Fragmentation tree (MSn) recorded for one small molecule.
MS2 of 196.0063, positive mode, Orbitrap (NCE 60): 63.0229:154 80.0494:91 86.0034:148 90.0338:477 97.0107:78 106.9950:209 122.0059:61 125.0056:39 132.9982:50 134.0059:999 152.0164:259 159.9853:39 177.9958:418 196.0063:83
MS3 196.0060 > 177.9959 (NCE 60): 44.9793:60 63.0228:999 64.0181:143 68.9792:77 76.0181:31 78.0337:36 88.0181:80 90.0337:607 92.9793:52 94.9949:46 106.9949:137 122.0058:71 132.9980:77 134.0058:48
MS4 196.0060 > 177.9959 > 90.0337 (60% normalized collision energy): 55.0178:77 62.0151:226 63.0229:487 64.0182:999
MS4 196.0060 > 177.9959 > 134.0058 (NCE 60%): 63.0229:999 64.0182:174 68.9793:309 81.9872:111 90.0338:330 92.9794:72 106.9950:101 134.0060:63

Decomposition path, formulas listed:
C8H6NO3S+ -(H2O)-> C8H4NO2S+ -(CO2)-> C7H4NS+
- How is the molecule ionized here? [M+H]+
- Formula: C8H5NO3S
- Write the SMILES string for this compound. O=C(O)c1cc2cc[nH]c(=O)c2s1
